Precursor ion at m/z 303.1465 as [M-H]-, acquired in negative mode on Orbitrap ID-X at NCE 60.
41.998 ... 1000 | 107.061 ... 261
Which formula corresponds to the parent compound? C15H20N4O3. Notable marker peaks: 41.998 = cyanate. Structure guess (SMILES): Cc1noc(C)c1CNC(=O)c1n[nH]c2c1CC(C)OC2C.
